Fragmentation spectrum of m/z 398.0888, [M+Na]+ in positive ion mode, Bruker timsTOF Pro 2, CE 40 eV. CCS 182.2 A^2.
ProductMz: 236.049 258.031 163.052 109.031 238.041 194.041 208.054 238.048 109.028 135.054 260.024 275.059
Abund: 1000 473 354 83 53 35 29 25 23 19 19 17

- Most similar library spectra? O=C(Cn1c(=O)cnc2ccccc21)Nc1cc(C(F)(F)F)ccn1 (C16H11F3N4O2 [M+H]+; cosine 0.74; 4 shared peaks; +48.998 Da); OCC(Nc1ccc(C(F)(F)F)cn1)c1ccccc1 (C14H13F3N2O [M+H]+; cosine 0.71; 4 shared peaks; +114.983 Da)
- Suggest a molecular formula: C16H17N5O4S
- Inferred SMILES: Cc1occc1-c1nnc(SCC(=O)NC(=O)NCc2ccco2)n1C
- Structure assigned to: 1-[(furan-2-yl)methyl]-3-(2-{[4-methyl-5-(2-methylfuran-3-yl)-4H-1,2,4-triazol-3-yl]sulfanyl}acetyl)urea
